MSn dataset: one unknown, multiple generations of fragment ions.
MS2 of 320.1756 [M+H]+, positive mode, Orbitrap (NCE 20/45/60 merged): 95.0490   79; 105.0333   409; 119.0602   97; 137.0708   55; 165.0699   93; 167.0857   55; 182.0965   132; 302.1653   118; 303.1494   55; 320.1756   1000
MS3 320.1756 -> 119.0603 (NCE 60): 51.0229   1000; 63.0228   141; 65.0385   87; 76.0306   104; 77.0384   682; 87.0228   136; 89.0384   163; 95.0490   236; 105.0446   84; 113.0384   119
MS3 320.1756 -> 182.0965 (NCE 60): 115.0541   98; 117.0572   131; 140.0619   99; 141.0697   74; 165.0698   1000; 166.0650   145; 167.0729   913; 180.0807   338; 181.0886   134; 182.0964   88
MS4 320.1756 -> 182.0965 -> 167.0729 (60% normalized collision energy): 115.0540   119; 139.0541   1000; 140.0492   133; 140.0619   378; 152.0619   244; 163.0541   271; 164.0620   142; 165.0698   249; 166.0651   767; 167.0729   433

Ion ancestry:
C20H22N3O+ -(C13H15NO)-> C7H7N2+
C20H22N3O+ -(C7H10N2O)-> C13H12N+ -(CH3)-> C12H9N+
{"formula": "C20H21N3O", "smiles": "O=C(NNC1=NC2(CCCC2)Cc2ccccc21)c1ccccc1", "name": "5-bromo-N'-[3,4-dihydrospiro(isoquinoline-3,1'-cyclopentane)-1-yl]benzohydrazide"}
